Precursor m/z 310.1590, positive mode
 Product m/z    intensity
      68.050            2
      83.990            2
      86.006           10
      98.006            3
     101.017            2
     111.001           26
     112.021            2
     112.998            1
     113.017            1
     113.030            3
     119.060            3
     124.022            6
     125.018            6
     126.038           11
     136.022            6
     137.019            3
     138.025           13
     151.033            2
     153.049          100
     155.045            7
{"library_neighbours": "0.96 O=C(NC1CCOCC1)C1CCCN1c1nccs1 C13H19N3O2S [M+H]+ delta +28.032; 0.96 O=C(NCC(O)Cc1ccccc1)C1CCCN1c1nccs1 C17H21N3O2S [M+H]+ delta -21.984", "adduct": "[M+H]+", "neutral_mass": "309.1511", "formula": "C15H23N3O2S", "fragments": "153.049 C7H9N2S+; 138.025 C6H6N2S+; 111.001 C4H3N2S+", "rdbe": "6", "smiles": "CCN(CC1CCOC1)C(=O)C1CCCN1c1nccs1", "name": "N-ethyl-N-[(oxolan-3-yl)methyl]-1-(1,3-thiazol-2-yl)pyrrolidine-2-carboxamide", "instrument": "Bruker timsTOF Pro 2", "collision_energy": "60 eV", "ccs": "163.2"}
